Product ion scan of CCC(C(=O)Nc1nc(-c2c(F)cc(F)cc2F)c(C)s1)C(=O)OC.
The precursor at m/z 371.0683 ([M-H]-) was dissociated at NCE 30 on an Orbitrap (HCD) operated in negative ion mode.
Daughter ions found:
+++ over 30%	69.0340; 101.0603; 57.9751
++ 5 to 30%	295.0520; 243.0204; 319.0355
+ up to 5%	371.0687; 223.0139
